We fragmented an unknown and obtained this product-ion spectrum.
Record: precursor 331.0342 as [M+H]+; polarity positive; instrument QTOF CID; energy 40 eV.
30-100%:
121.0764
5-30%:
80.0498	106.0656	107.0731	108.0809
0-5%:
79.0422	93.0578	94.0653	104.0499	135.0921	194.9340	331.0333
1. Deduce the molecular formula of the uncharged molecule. C13H15ClN2O2S2
2. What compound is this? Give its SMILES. Cc1cc(S(=O)(=O)N(C)C(C)c2cccnc2)sc1Cl
3. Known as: 5-chloro-N,4-dimethyl-N-[1-(pyridin-3-yl)ethyl]thiophene-2-sulfonamide
